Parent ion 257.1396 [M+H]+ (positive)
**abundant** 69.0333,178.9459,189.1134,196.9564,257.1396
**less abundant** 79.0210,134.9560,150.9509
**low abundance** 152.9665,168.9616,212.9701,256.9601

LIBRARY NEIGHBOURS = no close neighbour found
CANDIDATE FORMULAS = C14H16N4O (-0.3 ppm), C6H18ClFN8 (-1.5 ppm), C11H17FN4O2 (-4.8 ppm); 7 CHNOPSFCl formulas within 5 ppm
FORMULA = C14H16N4O
PRECURSOR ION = C14H17N4O+
INSTRUMENT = Orbitrap ID-X
COLLISION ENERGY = 15% (normalized)
